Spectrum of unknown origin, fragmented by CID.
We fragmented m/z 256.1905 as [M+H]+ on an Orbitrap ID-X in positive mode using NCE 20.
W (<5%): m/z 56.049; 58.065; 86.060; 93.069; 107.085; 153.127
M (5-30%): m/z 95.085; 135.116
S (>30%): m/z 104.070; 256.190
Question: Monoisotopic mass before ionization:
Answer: 255.1834
Question: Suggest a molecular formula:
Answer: C14H25NO3
Question: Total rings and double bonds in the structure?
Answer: 3
Question: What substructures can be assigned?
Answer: alcohol, morpholine
Question: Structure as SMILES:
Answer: C=C(C)C1CCC(C)(O)C([N+]2([O-])CCOCC2)C1
